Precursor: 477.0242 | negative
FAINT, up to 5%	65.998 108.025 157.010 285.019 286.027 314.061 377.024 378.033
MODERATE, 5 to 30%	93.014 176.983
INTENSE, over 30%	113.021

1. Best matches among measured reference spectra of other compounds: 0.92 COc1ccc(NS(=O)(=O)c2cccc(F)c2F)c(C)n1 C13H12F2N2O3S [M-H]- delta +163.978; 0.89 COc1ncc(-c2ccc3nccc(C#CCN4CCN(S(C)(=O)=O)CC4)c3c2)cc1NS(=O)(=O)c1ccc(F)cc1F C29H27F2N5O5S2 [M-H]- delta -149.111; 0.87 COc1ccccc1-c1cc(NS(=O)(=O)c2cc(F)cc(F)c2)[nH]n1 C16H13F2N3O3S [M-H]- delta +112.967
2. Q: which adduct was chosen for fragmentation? [M-H]-
3. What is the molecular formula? C20H13ClF2N4O4S
4. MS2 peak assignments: 176.983 C6H3F2O2S-, 113.021 C6H3F2-, 93.014 C6H2F-
5. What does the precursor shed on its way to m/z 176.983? C14H9ClN4O2
6. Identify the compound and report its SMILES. c1nc(OC)c(NS(=O)(=O)c2ccc(F)cc2F)cc1-c1ccc2ncc(Cl)c(=O)n2c1
7. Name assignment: PI3K/mTOR Inhibitor-2
8. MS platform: Orbitrap ID-X
9. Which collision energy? NCE 60%
